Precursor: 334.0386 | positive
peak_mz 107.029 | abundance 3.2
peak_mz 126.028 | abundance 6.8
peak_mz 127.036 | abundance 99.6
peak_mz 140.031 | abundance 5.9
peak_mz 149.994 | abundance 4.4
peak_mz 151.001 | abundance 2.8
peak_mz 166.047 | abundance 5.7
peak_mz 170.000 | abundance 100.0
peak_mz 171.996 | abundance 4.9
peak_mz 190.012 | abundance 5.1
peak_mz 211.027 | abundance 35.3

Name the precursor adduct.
[M+H]+
Which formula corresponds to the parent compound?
C13H13F2NO3S2
Fragmentation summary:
190.012 C10H5FNS+
Which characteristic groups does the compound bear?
sulfone, methoxy, benzene ring, thiazole, aryl fluoride
Which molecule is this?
4-(2,6-difluorophenyl)-2-[(2-methoxyethanesulfonyl)methyl]-1,3-thiazole
Which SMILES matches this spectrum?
COCCS(=O)(=O)Cc1nc(-c2c(F)cccc2F)cs1
MS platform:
Bruker timsTOF Pro 2
Collision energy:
60 eV
Collision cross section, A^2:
165.4
